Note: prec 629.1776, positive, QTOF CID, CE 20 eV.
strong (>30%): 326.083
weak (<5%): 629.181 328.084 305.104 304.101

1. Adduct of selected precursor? [2M+Na]+
2. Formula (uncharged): C16H17NO3S
3. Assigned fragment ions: 326.083 C16H17NNaO3S+
